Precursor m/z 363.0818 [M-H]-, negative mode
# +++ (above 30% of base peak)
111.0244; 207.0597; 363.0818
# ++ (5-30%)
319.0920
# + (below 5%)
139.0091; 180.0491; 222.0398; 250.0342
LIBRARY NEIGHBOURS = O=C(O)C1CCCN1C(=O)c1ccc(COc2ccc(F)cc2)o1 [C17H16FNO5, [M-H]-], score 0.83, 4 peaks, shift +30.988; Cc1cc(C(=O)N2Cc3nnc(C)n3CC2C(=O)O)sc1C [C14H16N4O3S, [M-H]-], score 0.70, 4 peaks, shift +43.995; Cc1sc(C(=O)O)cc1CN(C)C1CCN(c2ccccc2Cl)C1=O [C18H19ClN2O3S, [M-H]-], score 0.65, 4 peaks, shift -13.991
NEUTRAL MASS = 364.0893
CANDIDATE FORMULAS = C17H17FN2O4S (-0.6 ppm), C14H24ClF3OS2 (-5.1 ppm), C14H21ClN2O5S (+8.5 ppm); 139 CHNOPSFCl formulas within 10 ppm
FORMULA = C17H17FN2O4S
FRAGMENTS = 319.0920 C16H16FN2O2S-; 250.0342 C12H9FNO2S-; 207.0597 C10H11N2OS-
NEUTRAL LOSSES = CO2 (carbon dioxide) to 319.0920
SMILES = Cc1nc(COc2ccc(F)cc2)sc1C(=O)N1CCCC1C(=O)O
INSTRUMENT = Bruker timsTOF Pro 2
COLLISION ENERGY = 20 eV
CCS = 179.1
